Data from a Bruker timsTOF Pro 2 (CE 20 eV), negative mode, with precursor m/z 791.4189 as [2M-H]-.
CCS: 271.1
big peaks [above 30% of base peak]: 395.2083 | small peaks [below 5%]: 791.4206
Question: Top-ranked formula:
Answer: C20H27F3N4O
Question: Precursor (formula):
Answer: C40H53F6N8O2-
